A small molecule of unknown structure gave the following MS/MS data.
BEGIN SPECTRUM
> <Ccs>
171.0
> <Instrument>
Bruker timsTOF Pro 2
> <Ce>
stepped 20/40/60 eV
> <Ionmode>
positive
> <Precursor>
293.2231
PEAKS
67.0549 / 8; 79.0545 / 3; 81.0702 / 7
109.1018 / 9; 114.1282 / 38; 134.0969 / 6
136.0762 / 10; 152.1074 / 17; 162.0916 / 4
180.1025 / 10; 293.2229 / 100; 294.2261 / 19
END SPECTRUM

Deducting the [M+H]+ adduct from the precursor gives 293.2231 - 1.0073 = 292.2158 Da.
Mass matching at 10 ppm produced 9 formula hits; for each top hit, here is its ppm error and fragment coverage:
C10H28N8S +0.2 ppm, 55%
C17H28N2O2 +2.6 ppm, 85%
C12H29ClN6 +5.5 ppm, 48%
C10H25FN8O +7.8 ppm, 47%
C12H26F2N6 -9.8 ppm, 47%
Result: C17H28N2O2 explains the most MS/MS signal at +2.6 ppm, RDBE 5.
Product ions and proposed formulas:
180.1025 C10H14NO2+, loss of C7H15N
162.0916 C10H12NO+, loss of C7H17NO
152.1074 C9H14NO+, loss of C8H15NO
136.0762 C8H10NO+, loss of C9H19NO
134.0969 C9H12N+, loss of C8H17NO2
114.1282 C7H16N+, loss of C10H13NO2
109.1018 C8H13+, loss of C9H16N2O2
81.0702 C6H9+, loss of C11H20N2O2
67.0549 C5H7+, loss of C12H22N2O2
Cleaved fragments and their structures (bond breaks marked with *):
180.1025 *C(=O)C1CC(=O)NC2CCCCC21
152.1074 *C1CC(=O)NC2CCCCC12
136.0762 *CC(=O)NC1CCCCC1*
114.1282 *N1CCCCCCC1
Hit: 4-(azocane-1-carbonyl)-decahydroquinolin-2-one, C17H28N2O2, O=C1CC(C(=O)N2CCCCCCC2)C2CCCCC2N1
